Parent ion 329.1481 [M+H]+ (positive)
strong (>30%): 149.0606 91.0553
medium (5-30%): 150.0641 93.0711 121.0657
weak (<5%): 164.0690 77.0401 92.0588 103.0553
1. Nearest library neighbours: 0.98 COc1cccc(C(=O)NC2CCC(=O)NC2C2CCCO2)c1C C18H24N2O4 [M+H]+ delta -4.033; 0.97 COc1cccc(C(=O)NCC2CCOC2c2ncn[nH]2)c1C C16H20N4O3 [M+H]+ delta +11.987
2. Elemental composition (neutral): C16H19F3N2O2
3. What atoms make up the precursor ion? C16H20F3N2O2+
4. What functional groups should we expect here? amide; methoxy; secondary amine; benzene ring; piperidine; pyrrolidine; trifluoromethyl
5. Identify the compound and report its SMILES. COc1cccc(C(=O)NCC23CNCC2(C(F)(F)F)C3)c1C
6. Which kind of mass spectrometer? Bruker timsTOF Pro 2
7. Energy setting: 40 eV
8. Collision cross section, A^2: 173.3
